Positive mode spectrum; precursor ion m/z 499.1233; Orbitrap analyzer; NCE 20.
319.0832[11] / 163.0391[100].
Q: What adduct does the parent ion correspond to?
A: [M+H-H2O]+
Q: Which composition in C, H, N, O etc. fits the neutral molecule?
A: C25H24O12
Q: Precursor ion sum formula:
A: C25H23O11+
Q: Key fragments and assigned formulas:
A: 163.0391 C9H7O3+
Q: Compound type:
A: Alcohols and polyols
Q: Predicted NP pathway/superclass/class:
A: Shikimates and Phenylpropanoids / Phenylpropanoids (C6-C3)
Q: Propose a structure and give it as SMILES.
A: c1cc(C=CC(=O)OC2CC(O)(C(=O)O)CC(OC(=O)C=Cc3ccc(O)c(O)c3)C2O)cc(O)c1O
Q: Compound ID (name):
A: Dicaffeoylquinic acid
Q: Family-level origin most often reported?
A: Asteraceae
